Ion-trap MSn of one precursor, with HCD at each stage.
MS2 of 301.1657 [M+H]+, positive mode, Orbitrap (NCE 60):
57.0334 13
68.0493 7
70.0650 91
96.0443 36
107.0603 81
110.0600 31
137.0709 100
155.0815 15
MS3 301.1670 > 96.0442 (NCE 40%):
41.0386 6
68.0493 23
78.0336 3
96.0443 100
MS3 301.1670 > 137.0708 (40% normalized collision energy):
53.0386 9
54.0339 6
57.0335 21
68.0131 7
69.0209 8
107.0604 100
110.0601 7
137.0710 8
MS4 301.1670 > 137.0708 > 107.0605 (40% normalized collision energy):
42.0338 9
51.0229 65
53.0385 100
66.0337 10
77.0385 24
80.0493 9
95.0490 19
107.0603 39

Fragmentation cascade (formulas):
C16H21N4O2+ -(C11H15N3O)-> C5H6NO+
C16H21N4O2+ -(C9H12N2O)-> C7H9N2O+ -(CH2O)-> C6H7N2+
Predicted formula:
C16H20N4O2
Q: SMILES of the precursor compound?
c1cncc(OC2CCN(Cc3n[nH]c4c3COCC4)C2)c1
